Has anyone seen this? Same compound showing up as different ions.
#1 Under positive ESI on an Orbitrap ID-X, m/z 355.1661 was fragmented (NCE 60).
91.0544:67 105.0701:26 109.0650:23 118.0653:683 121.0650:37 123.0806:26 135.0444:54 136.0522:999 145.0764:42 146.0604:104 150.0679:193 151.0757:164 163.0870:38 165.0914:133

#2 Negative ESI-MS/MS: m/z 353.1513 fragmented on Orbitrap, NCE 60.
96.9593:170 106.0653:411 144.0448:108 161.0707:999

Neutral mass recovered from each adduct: 354.1588 from 355.1661 as [M+H]+, 354.1586 from 353.1513 as [M-H]-.
FORMULA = C20H22N2O4
FRAGMENTS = from the [M+H]+ precursor, 165.0914 C10H13O2+, 151.0757 C9H11O2+, 150.0679 C9H10O2+, 136.0522 C8H8O2+, 118.0653 C8H8N+
SMILES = O(C)c1cccc(CCC(=O)NC2Cc3ccccc3NC2=O)c1OC
